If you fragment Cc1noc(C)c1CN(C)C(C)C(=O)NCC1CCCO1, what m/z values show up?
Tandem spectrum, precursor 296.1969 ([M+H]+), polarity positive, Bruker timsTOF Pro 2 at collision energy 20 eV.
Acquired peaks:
68.0494 : 7 [C4H6N+]
102.0916 : 10 [C5H12NO+]
110.0608 : 70 [C6H8NO+]
114.0924 : 3 [C6H12NO+]
167.1196 : 6 [C9H15N2O+]
185.1301 : 4 [C9H17N2O2+]
187.1447 : 100 [C9H19N2O2+]
199.1458 : 6 [C10H19N2O2+]
296.1968 : 12 [C15H26N3O3+]
